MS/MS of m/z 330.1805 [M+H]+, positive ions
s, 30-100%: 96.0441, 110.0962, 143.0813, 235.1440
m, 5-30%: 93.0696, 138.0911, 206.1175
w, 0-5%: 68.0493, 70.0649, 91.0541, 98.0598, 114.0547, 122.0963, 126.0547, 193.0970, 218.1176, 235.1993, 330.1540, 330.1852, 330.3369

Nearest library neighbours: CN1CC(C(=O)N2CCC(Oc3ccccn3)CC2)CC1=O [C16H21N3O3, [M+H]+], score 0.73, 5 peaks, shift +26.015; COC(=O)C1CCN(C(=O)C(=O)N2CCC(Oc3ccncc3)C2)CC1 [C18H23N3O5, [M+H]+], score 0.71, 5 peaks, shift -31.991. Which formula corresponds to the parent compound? C18H23N3O3. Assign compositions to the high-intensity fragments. 235.1440 C13H19N2O2+, 143.0813 C6H11N2O2+, 110.0962 C7H12N+, 96.0441 C5H6NO+, 93.0696 C7H9+. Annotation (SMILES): C1CC(=O)NCC1C(=O)N1C2CCC1CC(Oc1ccccn1)C2. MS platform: Orbitrap ID-X. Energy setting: 30% (normalized).
